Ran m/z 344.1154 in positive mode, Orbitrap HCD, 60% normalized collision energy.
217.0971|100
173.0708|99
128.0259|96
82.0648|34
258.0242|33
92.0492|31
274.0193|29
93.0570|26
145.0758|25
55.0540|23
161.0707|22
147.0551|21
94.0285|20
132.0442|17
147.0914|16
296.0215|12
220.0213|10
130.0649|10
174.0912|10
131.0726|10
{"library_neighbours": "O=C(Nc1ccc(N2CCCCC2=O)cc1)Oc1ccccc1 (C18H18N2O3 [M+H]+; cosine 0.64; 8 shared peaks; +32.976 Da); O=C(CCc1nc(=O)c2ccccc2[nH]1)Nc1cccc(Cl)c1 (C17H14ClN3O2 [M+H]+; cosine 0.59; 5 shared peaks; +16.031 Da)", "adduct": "[M+H]+", "formula": "C18H18ClN3O2", "fragments": "217.0971 C12H13N2O2+, 173.0708 C10H9N2O+, 128.0259 C6H7ClN+, 92.0492 C6H6N+, 82.0648 C5H8N+", "rdbe": "11"}
